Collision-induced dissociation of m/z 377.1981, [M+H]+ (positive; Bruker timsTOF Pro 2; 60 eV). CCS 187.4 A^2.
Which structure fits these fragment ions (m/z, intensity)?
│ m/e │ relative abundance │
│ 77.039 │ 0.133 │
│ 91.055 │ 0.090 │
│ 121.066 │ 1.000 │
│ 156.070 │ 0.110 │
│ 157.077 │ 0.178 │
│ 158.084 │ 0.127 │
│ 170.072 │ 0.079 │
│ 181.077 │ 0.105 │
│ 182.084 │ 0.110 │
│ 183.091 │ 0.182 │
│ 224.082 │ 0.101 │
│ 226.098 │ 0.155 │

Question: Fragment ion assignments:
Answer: 226.098 C13H12N3O+; 183.091 C12H11N2+; 157.077 C10H9N2+; 121.066 C8H9O+; 77.039 C6H5+
Question: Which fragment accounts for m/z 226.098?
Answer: C13H12N3O+
Question: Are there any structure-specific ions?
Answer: 121.066 = methoxybenzyl; 91.055 = benzyl/tropylium; 77.039 = phenyl
Question: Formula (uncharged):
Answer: C22H24N4O2
Question: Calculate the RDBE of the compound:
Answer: 13
Question: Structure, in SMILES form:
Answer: COc1ccc(CN(C)C(=O)Nc2c3c(nn2-c2ccccc2)CCC3)cc1
